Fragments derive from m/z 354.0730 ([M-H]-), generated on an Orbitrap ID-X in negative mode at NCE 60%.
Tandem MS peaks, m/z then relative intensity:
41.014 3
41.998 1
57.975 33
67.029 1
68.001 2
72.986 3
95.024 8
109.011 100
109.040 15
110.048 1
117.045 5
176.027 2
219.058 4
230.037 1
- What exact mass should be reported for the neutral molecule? 355.0813
- What's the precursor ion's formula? C18H16N3OS2-
- Major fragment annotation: 109.011 C6H5S-
- What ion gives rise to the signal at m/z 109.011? C6H5S-
- Assign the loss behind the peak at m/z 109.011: C12H11N3OS
- Provide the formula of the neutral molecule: C18H17N3OS2
- Total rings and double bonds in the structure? 12
- Identify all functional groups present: amide; thioether; benzene ring
- Suggested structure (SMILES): C(C)C(Sc1ccccc1)C(=O)Nc1nnc(-c2ccccc2)s1
